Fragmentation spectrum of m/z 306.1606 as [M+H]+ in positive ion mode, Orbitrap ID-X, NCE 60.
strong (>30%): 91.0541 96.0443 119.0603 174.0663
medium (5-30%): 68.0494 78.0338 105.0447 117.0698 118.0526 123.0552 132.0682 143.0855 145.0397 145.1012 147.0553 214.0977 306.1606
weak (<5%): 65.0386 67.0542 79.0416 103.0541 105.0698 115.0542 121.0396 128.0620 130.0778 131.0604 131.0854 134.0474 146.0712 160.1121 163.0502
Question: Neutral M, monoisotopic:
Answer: 305.1528
Question: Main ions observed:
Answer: 214.0977 C12H12N3O+; 174.0663 C9H8N3O+; 147.0553 C8H7N2O+; 145.0397 C8H5N2O+; 119.0603 C7H7N2+; 117.0698 C9H9+; 96.0443 C5H6NO+; 91.0541 C7H7+
Question: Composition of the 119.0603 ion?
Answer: C7H7N2+
Question: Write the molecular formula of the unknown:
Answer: C19H19N3O
Question: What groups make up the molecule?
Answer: amide; benzene ring; pyridine; pyrrolidine; imidazole
Question: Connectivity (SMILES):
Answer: O=C(c1cnc2ccccn12)N1CCC(Cc2ccccc2)C1
